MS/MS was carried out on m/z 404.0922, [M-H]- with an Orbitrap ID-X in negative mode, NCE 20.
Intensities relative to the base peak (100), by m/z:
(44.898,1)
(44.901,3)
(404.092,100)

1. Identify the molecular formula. C21H16ClN5O2
